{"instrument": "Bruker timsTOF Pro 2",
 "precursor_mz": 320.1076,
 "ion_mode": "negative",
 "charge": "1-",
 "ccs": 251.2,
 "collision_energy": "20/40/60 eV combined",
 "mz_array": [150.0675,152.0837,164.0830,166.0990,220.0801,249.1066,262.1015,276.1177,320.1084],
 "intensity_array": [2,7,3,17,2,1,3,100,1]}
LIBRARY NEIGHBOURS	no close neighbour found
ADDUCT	[M-H]-
CANDIDATE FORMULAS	C15H19N3O3S (+0.5 ppm), C13H21F2N3S2 (+1.2 ppm), C20H16FNO2 (-5.1 ppm), C11H18F2N5O2P (-5.4 ppm); 52 CHNOPSFCl formulas within 10 ppm
FORMULA	C15H19N3O3S
FRAGMENTS	276.1177 C14H18N3OS-, 166.0990 C8H12N3O-, 164.0830 C8H10N3O-, 152.0837 C7H10N3O-
GROUPS	carboxylic acid, tertiary amine, piperidine, thiophene
SMILES	Cc1noc(C2CCCN(Cc3cc(C(=O)O)sc3C)C2)n1
